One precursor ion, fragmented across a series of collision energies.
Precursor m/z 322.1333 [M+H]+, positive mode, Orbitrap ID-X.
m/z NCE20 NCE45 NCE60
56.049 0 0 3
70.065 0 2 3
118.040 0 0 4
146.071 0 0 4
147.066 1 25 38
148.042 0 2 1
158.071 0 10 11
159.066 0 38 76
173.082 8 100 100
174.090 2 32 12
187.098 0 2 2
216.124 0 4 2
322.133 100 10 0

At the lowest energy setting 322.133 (C14H20N5O2S+) is the base peak; at the highest, 173.082 (C9H9N4+) is.
- Product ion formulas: 174.090 C9H10N4+, 173.082 C9H9N4+, 159.066 C8H7N4+, 158.071 C9H8N3+, 147.066 C7H7N4+
- MolecularFormula: C14H19N5O2S
- Resolved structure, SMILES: CN(CC1CN(c2ncnc3[nH]ccc23)C1)S(=O)(=O)C1CC1
